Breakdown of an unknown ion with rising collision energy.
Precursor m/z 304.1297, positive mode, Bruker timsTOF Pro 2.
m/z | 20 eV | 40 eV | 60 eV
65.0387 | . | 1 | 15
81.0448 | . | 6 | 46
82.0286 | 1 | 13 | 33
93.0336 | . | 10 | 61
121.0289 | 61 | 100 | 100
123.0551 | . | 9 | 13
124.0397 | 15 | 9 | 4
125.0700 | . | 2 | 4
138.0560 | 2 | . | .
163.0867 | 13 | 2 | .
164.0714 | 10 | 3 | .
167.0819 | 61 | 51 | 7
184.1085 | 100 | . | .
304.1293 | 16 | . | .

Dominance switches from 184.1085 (C8H14N3O2+) to 121.0289 (C7H5O2+) across the collision energy range.
adduct: [M+H]+
formula: C15H17N3O4
name: N-{2-[(3,5-dimethyl-1,2-oxazol-4-yl)formamido]ethyl}-2-hydroxybenzamide
smiles: Cc1noc(C)c1C(=O)NCCNC(=O)c1ccccc1O
